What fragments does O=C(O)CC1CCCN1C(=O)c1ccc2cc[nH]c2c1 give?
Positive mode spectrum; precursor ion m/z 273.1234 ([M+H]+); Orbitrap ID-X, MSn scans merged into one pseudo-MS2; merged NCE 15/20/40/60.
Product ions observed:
# m/z (Th)  Height  ion
273.1237  101  C15H17N2O3+
255.1128  29  C15H15N2O2+
144.0443  999  C9H6NO+
134.0600  440
116.0495  286  C8H6N+
107.0491  42
106.0651  25
97.0075  54  C8H+
95.0491  23  C6H7O+
89.0385  650
63.0229  194  C5H3+
